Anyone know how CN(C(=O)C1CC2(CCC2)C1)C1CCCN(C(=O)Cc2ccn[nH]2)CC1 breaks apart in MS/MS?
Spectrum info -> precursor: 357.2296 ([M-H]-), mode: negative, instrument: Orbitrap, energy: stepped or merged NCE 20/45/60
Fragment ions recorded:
data = [(67.0295,17.7,"C3H3N2-"),(81.0452,14.4,"C4H5N2-"),(107.0245,52.4,"C5H3N2O-"),(124.0510,10.0,"C5H6N3O-"),(124.0761,4.8,"C7H10NO-"),(125.0350,6.0),(152.1073,46.4,"C9H14NO-"),(357.2293,100.0,"C20H29N4O2-")]
